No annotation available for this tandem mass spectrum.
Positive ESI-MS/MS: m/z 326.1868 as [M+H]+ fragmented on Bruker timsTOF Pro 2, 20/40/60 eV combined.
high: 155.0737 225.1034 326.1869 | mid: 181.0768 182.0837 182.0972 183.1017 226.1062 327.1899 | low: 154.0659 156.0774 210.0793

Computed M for [M+H]+: 326.1868 - 1.0073 = 325.1795
We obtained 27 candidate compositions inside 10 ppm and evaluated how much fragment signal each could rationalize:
C10H25FN7O2P +1.2 ppm, 86%
C19H23N3O2 +1.5 ppm, 88%
C9H21F2N9O2 +2.8 ppm, 74%
C11H27N5O4S +3.5 ppm, 69%
C12H20FN9O +6.3 ppm, 76%
Coverage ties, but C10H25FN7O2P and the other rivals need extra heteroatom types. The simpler C19H23N3O2 is right (+1.5 ppm; RDBE 10).
Product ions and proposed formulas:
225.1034 C14H13N2O+, loss of C5H11NO
210.0793 C13H10N2O+, loss of C6H14NO
182.0972 C13H12N+, loss of C6H12N2O2
182.0837 C12H10N2+, loss of C7H14NO2
181.0768 C12H9N2+, loss of C7H15NO2
155.0737 C11H9N+, loss of C8H15N2O2
The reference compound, CC(NC(=O)N(CCO)C1CC1)c1ccc(-c2ccncc2)cc1, has the formula C19H23N3O2.
